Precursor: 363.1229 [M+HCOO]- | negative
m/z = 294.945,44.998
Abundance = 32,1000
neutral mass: 318.1247
candidate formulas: C16H19ClN4O (-0.1 ppm), C19H20F2S (-2.1 ppm), C15H23ClO5 (+4.1 ppm); 28 CHNOPSFCl formulas within 5 ppm
formula: C16H19ClN4O
name: N-({6-chloroimidazo[1,2-a]pyridin-2-yl}methyl)-6-azaspiro[2.5]octane-1-carboxamide
smiles: O=C(NCc1cn2cc(Cl)ccc2n1)C1CC12CCNCC2
instrument: Orbitrap ID-X
collision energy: 20% (normalized)
